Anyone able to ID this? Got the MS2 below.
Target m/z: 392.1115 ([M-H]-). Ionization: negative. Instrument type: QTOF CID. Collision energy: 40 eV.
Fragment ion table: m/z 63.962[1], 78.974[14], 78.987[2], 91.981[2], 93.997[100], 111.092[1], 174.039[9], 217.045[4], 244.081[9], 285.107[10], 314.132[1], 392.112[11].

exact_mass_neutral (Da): 393.1181. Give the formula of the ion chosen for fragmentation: C18H22N3O3S2-. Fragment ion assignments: 285.107 C16H17N2OS-; 244.081 C14H14NOS-; 217.045 C11H9N2OS-; 174.039 C10H8NS-; 93.997 CH4NO2S-; 78.974 HNO2S-. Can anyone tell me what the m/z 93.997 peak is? CH4NO2S-. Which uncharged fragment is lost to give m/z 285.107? C2H5NO2S. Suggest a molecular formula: C18H23N3O3S2. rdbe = 9. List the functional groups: amide, sulfonamide, benzene ring, piperidine, thiazole. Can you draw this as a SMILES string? Cc1nc(-c2cccc(C(=O)N3CCC(CNS(C)(=O)=O)CC3)c2)cs1.
